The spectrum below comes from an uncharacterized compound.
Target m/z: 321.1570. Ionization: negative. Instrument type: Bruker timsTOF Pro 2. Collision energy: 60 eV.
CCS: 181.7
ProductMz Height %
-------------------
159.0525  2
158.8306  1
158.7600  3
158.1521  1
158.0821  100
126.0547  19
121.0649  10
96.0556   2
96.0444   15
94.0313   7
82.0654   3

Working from [M-H]-: M = 321.1570 + 1.0073 = 322.1643 Da.
Formula: C15H22N4O4, +0.5 ppm, RDBE 7 (one of 27 candidates at 10 ppm).
Diagnostic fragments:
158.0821 C7H12NO3-, loss of C8H9N3O
126.0547 C6H8NO2-, loss of C9H13N3O2
96.0444 C5H6NO-, loss of C10H15N3O3
94.0313 C5H4NO-, loss of C10H17N3O3
82.0654 C5H8N-, loss of C10H13N3O4
These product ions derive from COCC1(C(=O)O)CCN(C(=O)Nc2cn(C)nc2C2CC2)C1, molecular formula C15H22N4O4.
Stereoisomers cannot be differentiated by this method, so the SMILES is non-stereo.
